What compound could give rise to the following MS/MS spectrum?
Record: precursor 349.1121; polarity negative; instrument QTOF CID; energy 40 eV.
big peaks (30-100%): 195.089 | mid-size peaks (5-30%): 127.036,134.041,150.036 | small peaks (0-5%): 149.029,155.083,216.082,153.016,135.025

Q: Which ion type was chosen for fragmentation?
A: [M-H]-
Q: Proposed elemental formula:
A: C16H16F2N4O3
Q: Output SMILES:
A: O=C(Cc1ccc(F)cc1F)N1CC2COCC2(c2nnc(N)o2)C1
